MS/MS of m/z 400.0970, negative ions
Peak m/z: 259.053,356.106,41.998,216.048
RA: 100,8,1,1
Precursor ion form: [M-H]-. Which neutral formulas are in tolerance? C19H19N3O5S (-0.7 ppm), C18H25FNO2PS2 (-1.4 ppm), C16H21Cl2F4N3 (-1.5 ppm), C12H21F5NO6P (+4.0 ppm); 90 CHNOPSFCl formulas within 5 ppm. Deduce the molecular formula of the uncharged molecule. C19H19N3O5S. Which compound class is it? Amino acids, peptides, and analogues. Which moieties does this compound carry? carboxylic acid, amide, lactam, thioether, benzene ring. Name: oxacillin. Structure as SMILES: Cc1onc(-c2ccccc2)c1C(=O)NC1C(=O)N2C1SC(C)(C)C2C(=O)O. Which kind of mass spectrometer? Orbitrap ID-X. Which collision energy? NCE 15.
